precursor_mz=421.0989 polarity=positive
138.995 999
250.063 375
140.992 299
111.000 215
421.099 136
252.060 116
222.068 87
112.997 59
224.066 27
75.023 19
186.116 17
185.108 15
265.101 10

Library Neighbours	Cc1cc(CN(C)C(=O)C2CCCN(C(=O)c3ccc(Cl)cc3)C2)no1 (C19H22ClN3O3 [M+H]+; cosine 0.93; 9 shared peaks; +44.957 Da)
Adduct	[M+H]+
Formula	C20H21ClN2O4S
Groups	amide; sulfone; benzene ring; piperidine; aryl chloride
Smiles	CS(=O)(=O)c1ccc(NC(=O)C2CCCN(C(=O)c3ccc(Cl)cc3)C2)cc1
Instrument	Bruker timsTOF Pro 2
Collision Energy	stepped 20/40/60 eV
Ccs	208.4
